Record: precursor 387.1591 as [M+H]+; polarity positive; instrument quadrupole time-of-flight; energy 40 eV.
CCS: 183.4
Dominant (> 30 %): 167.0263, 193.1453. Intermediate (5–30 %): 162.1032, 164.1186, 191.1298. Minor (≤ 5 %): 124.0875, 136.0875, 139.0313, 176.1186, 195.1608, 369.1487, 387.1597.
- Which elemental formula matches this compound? C20H23ClN4O2
- Which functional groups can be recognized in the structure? amide, benzene ring, piperidine, aryl chloride
- 2D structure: O=C(Cc1cc(Cl)cc2c1OCC2)N1CCCC(c2n[nH]c(C3CC3)n2)C1
